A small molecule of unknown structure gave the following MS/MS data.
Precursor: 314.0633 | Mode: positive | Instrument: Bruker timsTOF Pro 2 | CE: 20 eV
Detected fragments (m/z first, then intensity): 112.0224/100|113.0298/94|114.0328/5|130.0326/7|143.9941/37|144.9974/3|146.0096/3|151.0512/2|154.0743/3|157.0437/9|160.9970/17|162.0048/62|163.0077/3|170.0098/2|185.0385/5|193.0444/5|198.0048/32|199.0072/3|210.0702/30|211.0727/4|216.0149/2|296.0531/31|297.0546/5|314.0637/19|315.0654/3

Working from [M+H]+: M = 314.0633 - 1.0073 = 313.0560 Da.
Of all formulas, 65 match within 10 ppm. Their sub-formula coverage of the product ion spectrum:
C12H15N3O3S2 +1.7 ppm, 71%
C9H16FN3O4S2 -1.9 ppm, 53%
C8H14F2N5O2PS -4.4 ppm, 69%
C7H16ClN7OS2 +4.5 ppm, 59%
Result: C12H15N3O3S2 (+1.7 ppm, RDBE 7). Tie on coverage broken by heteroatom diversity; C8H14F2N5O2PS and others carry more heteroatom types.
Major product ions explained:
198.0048 C8H8NOS2+, loss of C4H8N2O2
162.0048 C5H8NOS2+, loss of C7H8N2O2
143.9941 C5H6NS2+, loss of C7H10N2O3
113.0298 C5H7NS+, loss of C7H9N2O3S
112.0224 C5H6NS+, loss of C7H10N2O3S
The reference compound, Cc1cc(NC(=O)C(C)S(=O)Cc2csc(C)n2)on1, has the formula C12H15N3O3S2.
